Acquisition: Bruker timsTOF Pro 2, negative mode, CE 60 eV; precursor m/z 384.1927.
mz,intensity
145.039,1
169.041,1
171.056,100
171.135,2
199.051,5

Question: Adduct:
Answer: [M-H]-
Question: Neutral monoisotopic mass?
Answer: 385.2002
Question: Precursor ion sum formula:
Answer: C21H26N3O4-
Question: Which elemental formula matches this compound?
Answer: C21H27N3O4
Question: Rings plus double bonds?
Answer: 10
Question: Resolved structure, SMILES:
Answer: O=C(CCc1nc2ccccc2c(=O)[nH]1)N1CCC(OCC2CCCO2)CC1
